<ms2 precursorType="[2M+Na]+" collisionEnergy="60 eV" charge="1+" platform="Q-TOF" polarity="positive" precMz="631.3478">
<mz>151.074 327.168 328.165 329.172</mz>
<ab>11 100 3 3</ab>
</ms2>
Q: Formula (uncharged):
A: C17H24N2O3
Q: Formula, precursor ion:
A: C34H48N4NaO6+
Q: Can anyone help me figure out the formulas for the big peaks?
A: 327.168 C17H24N2NaO3+; 151.074 C7H12NaO2+
Q: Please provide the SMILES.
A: CCC(=O)NC1CCN(C(=O)C(OC)c2ccccc2)CC1
